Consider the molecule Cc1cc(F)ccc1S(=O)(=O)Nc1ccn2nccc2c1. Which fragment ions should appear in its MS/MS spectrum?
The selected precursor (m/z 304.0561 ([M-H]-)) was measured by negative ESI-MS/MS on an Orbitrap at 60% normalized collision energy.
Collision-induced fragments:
```text
(65.014,5)
(104.037,8)
(109.045,14) [C7H6F-]
(117.045,6) [C7H5N2-]
(125.040,9)
(127.002,13) [C6H4FS-]
(130.040,39) [C7H4N3-]
(131.048,100) [C7H5N3-]
(132.056,66) [C7H6N3-]
(142.996,7)
(154.996,83)
(171.999,4)
(173.007,7)
(199.067,6)
(240.093,7)
(304.055,8) [C14H11FN3O2S-]
```
